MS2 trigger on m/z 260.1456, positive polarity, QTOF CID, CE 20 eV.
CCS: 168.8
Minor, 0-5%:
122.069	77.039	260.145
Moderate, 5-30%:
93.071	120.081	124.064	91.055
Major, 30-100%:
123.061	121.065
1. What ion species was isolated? [M+H]+
2. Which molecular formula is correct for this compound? C16H18FNO
3. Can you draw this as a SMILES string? Cc1cc(CNCc2ccc(CO)cc2)ccc1F
